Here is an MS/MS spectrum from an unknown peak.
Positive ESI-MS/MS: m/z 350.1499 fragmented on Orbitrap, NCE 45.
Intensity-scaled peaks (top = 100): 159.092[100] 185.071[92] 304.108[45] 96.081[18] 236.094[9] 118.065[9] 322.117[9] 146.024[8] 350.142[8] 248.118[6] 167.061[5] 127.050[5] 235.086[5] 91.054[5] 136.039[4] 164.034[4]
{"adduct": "[M+H]+", "formula": "C20H19N3O3", "smiles": "CCOC(=O)c1cccc(NC(=O)c2cc(C)nn2-c2ccccc2)c1", "name": "ETHYL 3-(3-METHYL-1-PHENYL-1H-PYRAZOLE-5-AMIDO)BENZOATE"}
